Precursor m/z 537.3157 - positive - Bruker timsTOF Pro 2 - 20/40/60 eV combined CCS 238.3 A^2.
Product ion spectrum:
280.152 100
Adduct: [2M+Na]+
Formula: C13H23NO4
Precursor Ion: C26H46N2NaO8+
Fragments: 280.152 C13H23NNaO4+
